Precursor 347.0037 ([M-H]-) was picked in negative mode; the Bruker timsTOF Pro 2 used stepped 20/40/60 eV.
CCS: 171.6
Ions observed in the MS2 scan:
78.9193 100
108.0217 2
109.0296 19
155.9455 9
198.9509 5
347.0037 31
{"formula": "C15H13BrN2O3", "fragments": "198.9509 C6H4BrN2O-; 155.9455 C5H3BrN-; 109.0296 C6H5O2-; 78.9193 Br-", "diagnostic_ions": "78.9193 = bromide", "groups": "amide; benzene ring; pyridine; aryl bromide", "smiles": "O=C(NCC1COc2ccccc2O1)c1ccncc1Br"}
